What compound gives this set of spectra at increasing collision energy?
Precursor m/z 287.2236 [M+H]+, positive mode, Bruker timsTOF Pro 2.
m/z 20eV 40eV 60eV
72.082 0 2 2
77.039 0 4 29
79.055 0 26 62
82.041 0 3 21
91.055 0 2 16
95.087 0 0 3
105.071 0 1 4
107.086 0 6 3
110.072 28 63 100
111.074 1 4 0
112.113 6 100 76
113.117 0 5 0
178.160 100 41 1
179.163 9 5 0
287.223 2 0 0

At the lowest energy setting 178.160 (C12H20N+) is the base peak; at the highest, 110.072 (C5H8N3+) is.
Dominant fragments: 178.160 C12H20N+; 112.113 C7H14N+; 110.072 C5H8N3+; 91.055 C7H7+; 82.041 C3H4N3+; 79.055 C6H7+; 77.039 C6H5+
Which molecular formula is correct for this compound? C17H26N4
Elucidated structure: CC(C)C(NCC1CC2C=CC1C2)c1nnc2n1CCC2
